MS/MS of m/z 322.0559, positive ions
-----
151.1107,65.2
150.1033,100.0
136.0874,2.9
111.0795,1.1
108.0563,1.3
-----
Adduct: [M+H]+
Formula: C14H16BrN3O
Smiles: CC(Oc1cccc(Br)c1)c1nnc2n1CCCC2
Instrument: Bruker timsTOF Pro 2
Collision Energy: 40 eV
Ccs: 167.5
